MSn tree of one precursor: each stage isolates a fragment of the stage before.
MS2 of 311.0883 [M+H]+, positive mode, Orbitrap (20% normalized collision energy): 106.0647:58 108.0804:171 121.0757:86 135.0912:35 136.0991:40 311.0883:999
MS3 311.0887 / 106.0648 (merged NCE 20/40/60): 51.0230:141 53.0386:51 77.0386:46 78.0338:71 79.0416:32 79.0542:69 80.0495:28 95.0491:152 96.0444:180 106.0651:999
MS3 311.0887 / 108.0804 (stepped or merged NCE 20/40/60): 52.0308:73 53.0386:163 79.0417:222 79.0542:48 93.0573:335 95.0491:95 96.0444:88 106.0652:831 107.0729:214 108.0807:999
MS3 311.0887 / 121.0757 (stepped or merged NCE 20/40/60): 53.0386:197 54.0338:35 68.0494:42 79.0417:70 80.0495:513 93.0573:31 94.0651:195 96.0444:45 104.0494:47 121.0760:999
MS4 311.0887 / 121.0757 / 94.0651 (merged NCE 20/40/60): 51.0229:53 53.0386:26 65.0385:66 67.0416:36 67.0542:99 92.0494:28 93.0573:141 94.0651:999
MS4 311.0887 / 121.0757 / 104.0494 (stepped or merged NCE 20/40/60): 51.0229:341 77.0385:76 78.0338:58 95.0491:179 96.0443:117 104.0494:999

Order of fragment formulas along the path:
C14H19N2O2S2+, minus C7H11NO2S2 gives C7H8N+
C14H19N2O2S2+, minus C7H9NO2S2 gives C7H10N+
C14H19N2O2S2+, minus C7H10O2S2 gives C7H9N2+, minus CHN gives C6H8N+
C14H19N2O2S2+, minus C7H10O2S2 gives C7H9N2+, minus H3N gives C7H6N+
Question: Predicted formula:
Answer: C14H18N2O2S2
Question: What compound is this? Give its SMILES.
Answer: Cc1cc(S(=O)(=O)N(C)C(C)c2cccnc2)sc1C
